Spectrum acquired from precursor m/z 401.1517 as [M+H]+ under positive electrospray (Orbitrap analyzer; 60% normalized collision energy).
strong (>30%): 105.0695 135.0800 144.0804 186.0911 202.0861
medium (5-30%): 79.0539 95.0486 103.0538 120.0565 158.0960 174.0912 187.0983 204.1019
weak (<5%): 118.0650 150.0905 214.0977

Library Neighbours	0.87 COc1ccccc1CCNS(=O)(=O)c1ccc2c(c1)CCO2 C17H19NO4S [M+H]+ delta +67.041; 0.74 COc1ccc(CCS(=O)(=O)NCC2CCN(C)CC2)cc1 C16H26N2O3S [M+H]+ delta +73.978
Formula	C21H24N2O4S
Fragments	186.0911 C12H12NO+, 135.0800 C9H11O+, 105.0695 C8H9+
Groups	lactam; methoxy; sulfonamide; benzene ring
Smiles	COc1ccccc1CCNS(=O)(=O)c1cc2c3c(c1)CCC(=O)N3CCC2
